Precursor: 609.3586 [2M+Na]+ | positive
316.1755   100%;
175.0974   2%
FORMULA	C14H23N5O2
SMILES	COCC(NC(=O)N1CCCC(n2cncn2)C1)C1CC1
NAME	N-(1-cyclopropyl-2-methoxyethyl)-3-(1H-1,2,4-triazol-1-yl)piperidine-1-carboxamide
INSTRUMENT	Bruker timsTOF Pro 2
COLLISION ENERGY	40 eV
CCS	233.5
